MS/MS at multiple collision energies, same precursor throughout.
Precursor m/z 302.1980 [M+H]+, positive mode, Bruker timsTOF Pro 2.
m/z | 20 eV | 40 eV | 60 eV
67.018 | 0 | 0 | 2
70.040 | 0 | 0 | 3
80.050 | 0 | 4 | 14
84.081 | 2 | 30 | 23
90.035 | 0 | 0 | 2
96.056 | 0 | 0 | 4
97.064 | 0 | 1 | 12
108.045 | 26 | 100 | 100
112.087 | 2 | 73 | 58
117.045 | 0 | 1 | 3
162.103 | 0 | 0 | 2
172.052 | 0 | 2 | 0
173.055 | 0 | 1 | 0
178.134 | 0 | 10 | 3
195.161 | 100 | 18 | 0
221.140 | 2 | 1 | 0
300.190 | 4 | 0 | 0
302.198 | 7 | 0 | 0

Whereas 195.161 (C10H19N4+) is the most intense fragment under gentle conditions, 108.045 (C6H6NO+) prevails under harsh ones.
- Peak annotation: 195.161 C10H19N4+, 112.087 C5H10N3+, 108.045 C6H6NO+, 97.064 C6H9O+, 84.081 C5H10N+, 80.050 C5H6N+
- Formula: C16H23N5O
- Propose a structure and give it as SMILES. Cc1[nH]ccc1C(=O)N1CCCCC1c1n[nH]c(C(C)C)n1
- Identified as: 1-(2-methyl-1H-pyrrole-3-carbonyl)-2-[5-(propan-2-yl)-1H-1,2,4-triazol-3-yl]piperidine
